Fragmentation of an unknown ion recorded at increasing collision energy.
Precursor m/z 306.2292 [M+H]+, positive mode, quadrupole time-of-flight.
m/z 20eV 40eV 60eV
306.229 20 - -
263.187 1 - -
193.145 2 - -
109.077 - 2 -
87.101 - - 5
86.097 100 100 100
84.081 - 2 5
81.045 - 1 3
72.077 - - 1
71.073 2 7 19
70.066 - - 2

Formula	C16H27N5O
Smiles	CCC(C(=O)N1CCC(N(C)Cc2ncccn2)C1)N(C)C
